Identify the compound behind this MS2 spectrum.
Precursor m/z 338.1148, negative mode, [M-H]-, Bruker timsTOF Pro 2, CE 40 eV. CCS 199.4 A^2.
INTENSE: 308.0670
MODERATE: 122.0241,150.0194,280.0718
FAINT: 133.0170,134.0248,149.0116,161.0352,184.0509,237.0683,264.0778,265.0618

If [M-H]- is correct, the neutral compound is 338.1148 + 1.0073 = 339.1221 Da.
Within 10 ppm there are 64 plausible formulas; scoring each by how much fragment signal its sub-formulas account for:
C18H17N3O4 +0.5 ppm, 100%
C11H17N9O2S -1.5 ppm, 100%
C13H18ClN7O2 +3.0 ppm, 100%
C12H18N7O3P +3.5 ppm, 100%
C11H14FN9O3 +5.1 ppm, 100%
Fragment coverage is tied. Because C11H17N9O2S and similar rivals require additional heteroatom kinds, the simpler C18H17N3O4 is chosen (+0.5 ppm; RDBE 12).
What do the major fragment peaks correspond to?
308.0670 C16H10N3O4-, loss of C2H6
280.0718 C15H10N3O3-, loss of C3H6O
264.0778 C15H10N3O2-, loss of C3H6O2 (methyl acetate or propionic acid)
134.0248 C7H4NO2-, loss of C11H12N2O2
The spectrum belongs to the C18H17N3O4 compound COc1ccc(NC(=O)c2nn(-c3ccccc3)cc2O)cc1OC.
